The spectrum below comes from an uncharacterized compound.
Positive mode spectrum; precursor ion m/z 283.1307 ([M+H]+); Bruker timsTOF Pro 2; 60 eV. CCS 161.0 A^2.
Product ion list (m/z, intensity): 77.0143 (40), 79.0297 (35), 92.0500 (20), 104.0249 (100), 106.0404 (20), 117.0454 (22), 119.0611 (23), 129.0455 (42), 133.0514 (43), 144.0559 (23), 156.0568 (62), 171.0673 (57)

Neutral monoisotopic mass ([M+H]+): 283.1307 - 1.0073 = 282.1234 Da
Against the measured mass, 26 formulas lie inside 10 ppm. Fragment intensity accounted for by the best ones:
C14H14N6O +1.8 ppm, 100%
C11H15FN6O2 -2.2 ppm, 76%
C12H19N4O2P -4.0 ppm, 76%
C13H19ClN4O -4.7 ppm, 62%
C13H18N2O5 +6.6 ppm, 40%
best_formula=C14H14N6O ppm_error=+1.8 rdbe=11
Breaking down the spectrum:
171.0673 C9H7N4+, loss of C5H8N2O
156.0568 C9H6N3+, loss of C5H9N3O
144.0559 C8H6N3+, loss of C6H9N3O
133.0514 C6H5N4+, loss of C8H10N2O
129.0455 C8H5N2+, loss of C6H10N4O
119.0611 C7H7N2+, loss of C7H8N4O
104.0249 C5H2N3+, loss of C9H13N3O
79.0297 C4H3N2+, loss of C10H12N4O
77.0143 C4HN2+, loss of C10H14N4O
Bond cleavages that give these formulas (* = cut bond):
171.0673 *C1CCN(c2nccnc2C#N)C1
144.0559 *c1nccnc1N1CCC(*)C1
104.0249 *c1nccnc1C#N
79.0297 *c1nccnc1*
Here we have 3-[3-(3-cyclopropyl-1,2,4-oxadiazol-5-yl)pyrrolidin-1-yl]pyrazine-2-carbonitrile, C14H14N6O, whose SMILES is N#Cc1nccnc1N1CCC(c2nc(C3CC3)no2)C1.
